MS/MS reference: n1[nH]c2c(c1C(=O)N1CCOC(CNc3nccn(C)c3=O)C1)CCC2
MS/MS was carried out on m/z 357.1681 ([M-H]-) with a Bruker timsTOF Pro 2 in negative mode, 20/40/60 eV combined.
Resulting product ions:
# mz, RelativeIntensity
107.062, 802
124.051, 360
134.049, 52
151.052, 999
194.091, 47
357.164, 515
